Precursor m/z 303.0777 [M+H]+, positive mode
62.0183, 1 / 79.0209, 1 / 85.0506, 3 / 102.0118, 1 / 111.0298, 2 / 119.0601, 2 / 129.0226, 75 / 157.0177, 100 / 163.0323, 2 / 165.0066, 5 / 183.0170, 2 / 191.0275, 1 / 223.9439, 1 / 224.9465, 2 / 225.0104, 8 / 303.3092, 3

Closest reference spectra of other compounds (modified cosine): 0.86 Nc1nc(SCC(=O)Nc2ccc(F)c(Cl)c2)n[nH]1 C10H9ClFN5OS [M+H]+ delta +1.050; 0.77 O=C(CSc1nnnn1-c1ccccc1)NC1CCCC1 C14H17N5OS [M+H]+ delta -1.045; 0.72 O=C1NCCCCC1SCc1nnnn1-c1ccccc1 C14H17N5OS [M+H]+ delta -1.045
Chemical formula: C11H10N8OS
Exercise: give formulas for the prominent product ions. 157.0177 C4H5N4OS+; 129.0226 C3H5N4S+
Putative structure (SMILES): O=C(CSc1nnnn1-c1ccccc1)Nc1ncn[nH]1
Instrument: Orbitrap ID-X
Energy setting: 20% (normalized)
